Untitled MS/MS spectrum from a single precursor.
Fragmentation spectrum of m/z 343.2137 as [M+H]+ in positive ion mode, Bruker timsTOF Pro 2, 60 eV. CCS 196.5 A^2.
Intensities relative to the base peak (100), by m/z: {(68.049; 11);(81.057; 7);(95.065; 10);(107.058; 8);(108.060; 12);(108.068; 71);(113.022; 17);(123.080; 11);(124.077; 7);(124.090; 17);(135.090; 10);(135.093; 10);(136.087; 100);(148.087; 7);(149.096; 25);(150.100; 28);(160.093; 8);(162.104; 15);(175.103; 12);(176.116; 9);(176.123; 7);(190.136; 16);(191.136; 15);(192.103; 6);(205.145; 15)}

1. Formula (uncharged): C19H26N4O2
2. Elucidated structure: COc1cc(NC2CCN(c3cc(C)nc(C)n3)CC2)cc(OC)c1
